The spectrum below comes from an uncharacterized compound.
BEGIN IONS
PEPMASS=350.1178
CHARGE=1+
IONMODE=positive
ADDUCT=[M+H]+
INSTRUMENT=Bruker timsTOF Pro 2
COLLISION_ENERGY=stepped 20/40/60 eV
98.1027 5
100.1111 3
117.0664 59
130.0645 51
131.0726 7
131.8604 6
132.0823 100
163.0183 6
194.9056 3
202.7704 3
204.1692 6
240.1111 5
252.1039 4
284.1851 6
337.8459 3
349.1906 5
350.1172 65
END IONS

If [M+H]+ is correct, the neutral compound is 350.1178 - 1.0073 = 349.1105 Da.
88 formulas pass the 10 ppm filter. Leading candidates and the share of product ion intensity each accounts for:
C16H17ClFN5O -0.1 ppm, 87%
C11H14F3N7O3 -1.4 ppm, 87%
C14H13F2N7O2 +1.8 ppm, 87%
C16H19N3O4S +2.6 ppm, 85%
Product-ion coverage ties C16H19N3O4S with C11H14F3N7O3; formula assigned as C16H19N3O4S (+2.6 ppm, RDBE 9).
Assigned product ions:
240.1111 C14H14N3O+, loss of C2H6O3S
132.0823 C9H10N+, loss of C7H10N2O4S
131.0726 C9H9N+, loss of C7H11N2O4S
130.0645 C9H8N+, loss of C7H12N2O4S
Fragment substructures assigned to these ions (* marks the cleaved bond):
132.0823 *Cc1ccc2c(c1)CNC2
131.0726 *Cc1ccc2c(c1)CNC2
130.0645 *Cc1ccc2c(c1)CNC2
It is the C16H19N3O4S compound drawn as N(Cc1ccc(C(=O)NCc2ccc3c(c2)CNC3)o1)S(C)(=O)=O.
